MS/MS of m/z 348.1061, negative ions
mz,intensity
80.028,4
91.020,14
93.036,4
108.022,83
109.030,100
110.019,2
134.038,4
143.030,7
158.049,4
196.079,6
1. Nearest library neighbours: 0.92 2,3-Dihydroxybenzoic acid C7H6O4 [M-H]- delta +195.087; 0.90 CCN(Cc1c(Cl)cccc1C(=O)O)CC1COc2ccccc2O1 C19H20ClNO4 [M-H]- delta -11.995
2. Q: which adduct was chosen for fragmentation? [M-H]-
3. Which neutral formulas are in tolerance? C18H17F2NO4 (+2.3 ppm), C16H14F3N5O (-4.8 ppm), C16H25ClFNS2 (+9.4 ppm); 83 CHNOPSFCl formulas within 10 ppm
4. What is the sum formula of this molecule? C18H17F2NO4
5. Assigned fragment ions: 109.030 C6H5O2-, 108.022 C6H4O2-
6. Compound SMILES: CC1Oc2ccccc2OC1C(=O)NCc1ccc(OC(F)F)cc1
7. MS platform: Bruker timsTOF Pro 2
8. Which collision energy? 60 eV
9. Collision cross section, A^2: 193.8
